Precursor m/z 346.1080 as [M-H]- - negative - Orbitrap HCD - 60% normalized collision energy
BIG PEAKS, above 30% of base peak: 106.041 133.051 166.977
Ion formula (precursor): C16H17ClN5O2-
The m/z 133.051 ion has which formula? C6H5N4-
To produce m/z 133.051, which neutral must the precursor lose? C10H12ClNO2
Q: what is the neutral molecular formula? C16H18ClN5O2
Unsaturation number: 10
Detected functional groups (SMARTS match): methoxy, benzene ring, aryl chloride
Any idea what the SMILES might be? CCOc1c(Cl)cc(CNc2ccc3nc(C)nn3n2)cc1OC
Give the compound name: N-[(3-chloro-4-ethoxy-5-methoxyphenyl)methyl]-2-methyl-[1,2,4]triazolo[1,5-b]pyridazin-6-amine
